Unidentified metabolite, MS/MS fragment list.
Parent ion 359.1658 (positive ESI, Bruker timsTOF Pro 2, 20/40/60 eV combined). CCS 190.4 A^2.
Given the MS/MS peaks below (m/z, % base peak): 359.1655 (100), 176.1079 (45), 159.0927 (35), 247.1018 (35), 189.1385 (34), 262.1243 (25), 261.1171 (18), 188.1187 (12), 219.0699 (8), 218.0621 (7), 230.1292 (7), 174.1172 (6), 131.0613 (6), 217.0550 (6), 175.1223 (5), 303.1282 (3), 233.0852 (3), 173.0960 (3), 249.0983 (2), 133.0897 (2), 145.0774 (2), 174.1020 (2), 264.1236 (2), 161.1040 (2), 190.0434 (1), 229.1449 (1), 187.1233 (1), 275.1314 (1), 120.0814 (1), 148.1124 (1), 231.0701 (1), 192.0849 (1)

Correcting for [M+H]+, the parent compound comes out at 359.1658 - 1.0073 = 358.1585 Da.
Formula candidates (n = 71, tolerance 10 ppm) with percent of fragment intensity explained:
C17H22N6OS +2.6 ppm, 99%
C15H24FN4O3P +4.2 ppm, 97%
C9H18F4N10O -4.5 ppm, 97%
Preferred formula C17H22N6OS -- +2.6 ppm, RDBE 10, strongest fragment support.
Major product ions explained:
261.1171 C13H17N4S+, loss of C4H6N2O
247.1018 C12H15N4S+, loss of C5H8N2O
233.0852 C11H13N4S+, loss of C6H10N2O
Give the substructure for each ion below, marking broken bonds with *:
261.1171 *Sc1nnc(-c2ccc(N(CC)CC)cc2)n1C
It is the C17H22N6OS compound drawn as CCN(CC)c1ccc(-c2nnc(SCc3nc(C)no3)n2C)cc1.
